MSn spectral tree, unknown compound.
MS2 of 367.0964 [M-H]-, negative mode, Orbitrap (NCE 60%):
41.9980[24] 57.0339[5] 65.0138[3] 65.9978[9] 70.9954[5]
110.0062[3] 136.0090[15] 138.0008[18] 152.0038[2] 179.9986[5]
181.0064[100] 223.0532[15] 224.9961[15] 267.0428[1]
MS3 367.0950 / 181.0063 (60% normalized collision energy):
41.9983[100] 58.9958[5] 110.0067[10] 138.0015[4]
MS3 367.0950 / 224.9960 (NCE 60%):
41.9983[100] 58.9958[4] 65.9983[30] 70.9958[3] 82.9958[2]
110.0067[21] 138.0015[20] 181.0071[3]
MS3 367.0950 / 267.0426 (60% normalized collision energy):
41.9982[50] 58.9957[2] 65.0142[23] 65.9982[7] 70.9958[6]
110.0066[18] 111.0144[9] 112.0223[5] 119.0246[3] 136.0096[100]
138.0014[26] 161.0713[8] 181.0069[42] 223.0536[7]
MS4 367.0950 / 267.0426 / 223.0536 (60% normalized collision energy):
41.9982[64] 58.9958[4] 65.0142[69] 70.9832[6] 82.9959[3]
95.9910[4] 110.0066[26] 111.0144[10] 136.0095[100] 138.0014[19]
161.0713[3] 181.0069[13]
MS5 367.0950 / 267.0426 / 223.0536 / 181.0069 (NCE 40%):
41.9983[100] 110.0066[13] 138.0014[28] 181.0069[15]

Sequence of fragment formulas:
C16H19N2O6S-, minus C9H14O4 gives C7H5N2O2S-
C16H19N2O6S-, minus C8H14O2 gives C8H5N2O4S-
1. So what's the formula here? C16H20N2O6S
2. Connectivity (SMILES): Cc1c(C(=O)O)sc2[nH]c(=O)n(C(C)(C)C(=O)OC(C)(C)C)c(=O)c12
